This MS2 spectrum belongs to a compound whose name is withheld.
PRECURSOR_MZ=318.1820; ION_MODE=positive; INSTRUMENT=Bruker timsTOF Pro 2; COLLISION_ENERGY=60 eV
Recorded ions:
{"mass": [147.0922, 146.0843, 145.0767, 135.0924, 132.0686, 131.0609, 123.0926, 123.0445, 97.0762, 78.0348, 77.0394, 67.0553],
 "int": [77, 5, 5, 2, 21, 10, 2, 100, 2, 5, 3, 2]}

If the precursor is [M+H]+, then M = 318.1820 - 1.0073 = 317.1747 Da.
Within 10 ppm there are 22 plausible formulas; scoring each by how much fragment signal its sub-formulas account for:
C17H23N3O3 +2.5 ppm, 97%
C11H24N7O2P +5.7 ppm, 93%
C10H20FN9O2 +7.3 ppm, 93%
With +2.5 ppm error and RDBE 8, C17H23N3O3 fits the fragments better than the alternatives.
Going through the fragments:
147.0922 C9H11N2+, loss of C8H13NO3
146.0843 C9H10N2+, loss of C8H14NO3
145.0767 C9H9N2+, loss of C8H15NO3
132.0686 C8H8N2+, loss of C9H16NO3
131.0609 C8H7N2+, loss of C9H17NO3
123.0445 C7H7O2+, loss of C10H17N3O
78.0348 C5H4N+, loss of C12H20N2O3
Suggested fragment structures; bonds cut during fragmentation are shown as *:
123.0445 *C(=O)c1c(C)coc1C
Taken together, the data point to COC1CC(c2nc(C)c(C)[nH]2)N(C(=O)c2c(C)coc2C)C1 (C17H23N3O3).
Why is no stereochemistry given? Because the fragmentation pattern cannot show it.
